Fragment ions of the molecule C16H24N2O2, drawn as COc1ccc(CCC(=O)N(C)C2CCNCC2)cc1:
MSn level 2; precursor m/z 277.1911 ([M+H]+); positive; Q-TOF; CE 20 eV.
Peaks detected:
m/z: 84.081; h: 70; label: C5H10N+
m/z: 115.123; h: 28; label: C6H15N2+
m/z: 121.065; h: 6; label: C8H9O+
m/z: 194.118; h: 25; label: C11H16NO2+
m/z: 277.191; h: 100; label: C16H25N2O2+
Collision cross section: 165.1
